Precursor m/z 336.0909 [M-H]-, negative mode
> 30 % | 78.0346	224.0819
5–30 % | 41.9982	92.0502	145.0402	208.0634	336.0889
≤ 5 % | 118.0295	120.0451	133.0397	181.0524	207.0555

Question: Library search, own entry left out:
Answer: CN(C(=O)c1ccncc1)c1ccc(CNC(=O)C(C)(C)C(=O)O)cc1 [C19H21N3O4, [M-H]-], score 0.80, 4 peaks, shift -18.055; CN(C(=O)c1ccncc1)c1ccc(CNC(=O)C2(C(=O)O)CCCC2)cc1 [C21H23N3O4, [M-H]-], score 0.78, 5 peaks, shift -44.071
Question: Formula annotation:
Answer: C19H16ClN3O
Question: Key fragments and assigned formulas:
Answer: 224.0819 C13H10N3O-; 145.0402 C8H5N2O-; 92.0502 C6H6N-; 78.0346 C5H4N-; 41.9982 CNO-
Question: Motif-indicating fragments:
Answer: 41.9982 = cyanate
Question: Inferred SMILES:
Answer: c1cccc(C(=O)Nc2cccc(NCc3ccncc3)c2)c1Cl
Question: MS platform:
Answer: Orbitrap ID-X, MSn scans merged into one pseudo-MS2
Question: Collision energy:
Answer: NCE 20/30/40/60 merged
